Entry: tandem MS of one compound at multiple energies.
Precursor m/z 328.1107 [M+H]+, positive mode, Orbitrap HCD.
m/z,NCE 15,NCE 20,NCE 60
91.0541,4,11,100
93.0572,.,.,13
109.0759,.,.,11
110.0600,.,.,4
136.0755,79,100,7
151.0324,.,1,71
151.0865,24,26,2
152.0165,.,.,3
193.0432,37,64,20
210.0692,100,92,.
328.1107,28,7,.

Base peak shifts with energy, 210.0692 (C9H12N3OS+) first, then 91.0541 (C7H7+) at the top of the ramp.
- Which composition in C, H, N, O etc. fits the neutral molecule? C17H17N3O2S
- Inferred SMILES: CC(=O)Nc1cccc(NC(=S)NC(=O)Cc2ccccc2)c1
